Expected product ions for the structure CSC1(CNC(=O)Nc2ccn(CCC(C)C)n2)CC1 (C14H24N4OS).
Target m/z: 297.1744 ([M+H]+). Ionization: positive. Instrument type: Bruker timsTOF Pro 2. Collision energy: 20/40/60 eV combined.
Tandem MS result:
Tall, above 30% of base peak: 180.1135 [C9H14N3O+], 154.1343 [C8H16N3+], 101.0425 [C5H9S+], 249.1716 [C13H21N4O+], 118.0689 [C5H12NS+], 110.0354 [C4H4N3O+], 297.1750 [C14H25N4OS+] | Medium, 5-30%: 197.1402 [C9H17N4O+], 73.0113 [C3H5S+], 84.0563 [C3H6N3+], 179.0932 [C8H11N4O+], 70.0658 [C4H8N+] | Short, below 5%: 82.0406 [C3H4N3+], 136.0874 [C7H10N3+], 254.1694, 67.0551, 206.1660
